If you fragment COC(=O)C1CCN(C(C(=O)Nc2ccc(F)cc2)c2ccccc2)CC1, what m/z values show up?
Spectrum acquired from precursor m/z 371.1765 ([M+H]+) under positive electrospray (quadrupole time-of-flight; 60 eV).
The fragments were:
84.081 5
91.055 35
95.030 46
112.076 7
118.065 9
122.041 100
127.076 5
150.036 57
172.112 6
180.082 5
200.088 48
232.134 43
Ion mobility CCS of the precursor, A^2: 193.3
